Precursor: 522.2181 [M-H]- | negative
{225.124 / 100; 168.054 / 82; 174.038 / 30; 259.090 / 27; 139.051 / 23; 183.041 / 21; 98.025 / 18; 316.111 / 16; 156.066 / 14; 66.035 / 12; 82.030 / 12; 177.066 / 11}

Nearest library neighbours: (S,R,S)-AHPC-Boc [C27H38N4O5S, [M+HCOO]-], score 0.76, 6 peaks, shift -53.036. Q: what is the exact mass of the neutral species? 523.2253. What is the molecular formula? C27H33N5O4S. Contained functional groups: amide; alcohol; nitrile; benzene ring; pyrrolidine; thiazole. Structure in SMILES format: Cc1ncsc1-c1ccc(CNC(=O)C2CC(O)CN2C(=O)C(NC(=O)C2(C#N)CC2)C(C)(C)C)cc1. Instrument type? Orbitrap ID-X. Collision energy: NCE 60%.
